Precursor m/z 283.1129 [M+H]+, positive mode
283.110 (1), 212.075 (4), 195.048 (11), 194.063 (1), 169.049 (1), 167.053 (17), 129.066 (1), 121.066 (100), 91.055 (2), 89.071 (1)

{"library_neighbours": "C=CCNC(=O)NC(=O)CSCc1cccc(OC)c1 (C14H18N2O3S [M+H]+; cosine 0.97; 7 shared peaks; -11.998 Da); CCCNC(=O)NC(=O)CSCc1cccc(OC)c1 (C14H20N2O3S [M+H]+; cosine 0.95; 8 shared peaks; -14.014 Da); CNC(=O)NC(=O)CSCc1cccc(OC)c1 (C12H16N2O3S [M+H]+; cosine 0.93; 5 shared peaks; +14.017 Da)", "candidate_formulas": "C13H15F5O (+4.7 ppm), C13H18N2O3S (+6.4 ppm), C12H20ClFO4 (+7.8 ppm); 30 CHNOPSFCl formulas within 10 ppm", "formula": "C13H18N2O3S", "fragments": "212.075 C10H14NO2S+; 195.048 C10H11O2S+; 167.053 C9H11OS+; 121.066 C8H9O+", "smiles": "C(SCC(=O)NC(=O)NCC)c1cccc(OC)c1", "instrument": "Bruker timsTOF Pro 2", "collision_energy": "20 eV", "ccs": "155.9"}
